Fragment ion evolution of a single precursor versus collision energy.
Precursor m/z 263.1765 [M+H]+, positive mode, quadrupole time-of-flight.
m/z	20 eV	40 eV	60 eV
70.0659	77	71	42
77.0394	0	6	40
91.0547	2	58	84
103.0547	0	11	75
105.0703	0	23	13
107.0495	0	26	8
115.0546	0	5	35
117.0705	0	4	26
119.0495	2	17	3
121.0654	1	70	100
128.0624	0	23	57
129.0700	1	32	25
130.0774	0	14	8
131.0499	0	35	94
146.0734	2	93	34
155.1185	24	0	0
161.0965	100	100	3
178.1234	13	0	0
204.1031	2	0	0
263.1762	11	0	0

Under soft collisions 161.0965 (C11H13O+) leads; under hard collisions 121.0654 (C8H9O+) leads.
1. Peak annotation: 178.1234 C11H16NO+, 161.0965 C11H13O+, 155.1185 C8H15N2O+, 146.0734 C10H10O+, 131.0499 C9H7O+, 130.0774 C10H10+, 129.0700 C10H9+, 128.0624 C10H8+
2. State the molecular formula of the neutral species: C15H22N2O2
3. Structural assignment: c1cc(C2CCCN2C(=O)NCCC)ccc1OC
